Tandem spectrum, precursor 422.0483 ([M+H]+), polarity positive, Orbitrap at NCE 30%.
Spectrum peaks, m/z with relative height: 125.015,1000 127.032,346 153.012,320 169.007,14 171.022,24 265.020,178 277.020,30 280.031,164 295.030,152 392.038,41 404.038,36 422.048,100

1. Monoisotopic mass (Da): 421.0419
2. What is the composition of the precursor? C19H18Cl2N3O2S+
3. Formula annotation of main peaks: 404.038 C19H16Cl2N3OS+; 392.038 C18H16Cl2N3OS+; 295.030 C13H12ClN2O2S+; 280.031 C12H11ClN3OS+; 265.020 C12H10ClN2OS+; 153.012 C6H5N2OS+; 127.032 C5H7N2S+; 125.015 C7H6Cl+
4. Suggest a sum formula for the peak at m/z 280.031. C12H11ClN3OS+
5. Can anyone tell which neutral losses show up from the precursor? H2O (water) to 404.038; CH2O (formaldehyde) to 392.038
6. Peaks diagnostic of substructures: 125.015 = chlorobenzyl
7. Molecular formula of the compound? C19H17Cl2N3O2S
8. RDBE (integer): 12
9. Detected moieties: amide; alcohol; thioether; benzene ring; imidazole; aryl chloride
10. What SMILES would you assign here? O=C(CSc1ncc(CO)n1Cc1ccc(Cl)cc1)Nc1cccc(Cl)c1
